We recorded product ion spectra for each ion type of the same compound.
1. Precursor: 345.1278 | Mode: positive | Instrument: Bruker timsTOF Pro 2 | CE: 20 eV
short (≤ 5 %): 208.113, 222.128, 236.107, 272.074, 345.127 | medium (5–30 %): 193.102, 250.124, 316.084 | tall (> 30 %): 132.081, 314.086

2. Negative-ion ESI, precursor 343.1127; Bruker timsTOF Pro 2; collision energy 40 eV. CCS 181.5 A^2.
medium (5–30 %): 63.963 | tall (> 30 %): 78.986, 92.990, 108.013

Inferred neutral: 344.1205 from 345.1278 as [M+H]+, 344.1200 from 343.1127 as [M-H]-
1. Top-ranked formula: C18H20N2O3S
2. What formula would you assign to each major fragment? from the [M-H]- precursor, 108.013 C2H6NO2S-; 92.990 CH3NO2S-; 78.986 CH3O2S-; 63.963 O2S-
3. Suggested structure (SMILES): CNS(=O)(=O)CC(=O)N1Cc2ccccc2C(c2ccccc2)C1
